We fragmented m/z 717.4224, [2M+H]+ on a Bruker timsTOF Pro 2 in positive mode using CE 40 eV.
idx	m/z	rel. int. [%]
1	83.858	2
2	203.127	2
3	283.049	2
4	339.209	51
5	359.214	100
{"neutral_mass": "358.2068", "formula": "C18H28F2N2O3", "fragments": "359.214 C18H29F2N2O3+"}
